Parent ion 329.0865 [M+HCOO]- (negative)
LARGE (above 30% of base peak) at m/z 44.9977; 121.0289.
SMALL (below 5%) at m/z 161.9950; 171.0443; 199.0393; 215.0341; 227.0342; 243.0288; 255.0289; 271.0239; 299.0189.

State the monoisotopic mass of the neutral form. 284.0896
Formula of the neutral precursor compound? C13H16O7
Which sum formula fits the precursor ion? C14H17O9-
Major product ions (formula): 121.0289 C7H5O2-; 44.9977 CHO2-
What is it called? Helicide
Top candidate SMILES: c1cc(OC2OC(CO)C(O)C(O)C2O)ccc1C=O
MS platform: Orbitrap ID-X
CE: NCE 60%
